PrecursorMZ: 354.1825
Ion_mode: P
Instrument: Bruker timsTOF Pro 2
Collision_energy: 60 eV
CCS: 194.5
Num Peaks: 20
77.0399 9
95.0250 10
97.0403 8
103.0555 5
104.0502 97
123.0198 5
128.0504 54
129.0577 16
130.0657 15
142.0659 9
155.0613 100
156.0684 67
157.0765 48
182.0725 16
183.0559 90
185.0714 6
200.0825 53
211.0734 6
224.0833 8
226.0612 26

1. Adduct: [M+H]+
2. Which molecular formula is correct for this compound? C20H23N3O3
3. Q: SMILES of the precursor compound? O=C(NC1CCCCCCC1C(=O)O)c1cnc(-c2ccccc2)nc1
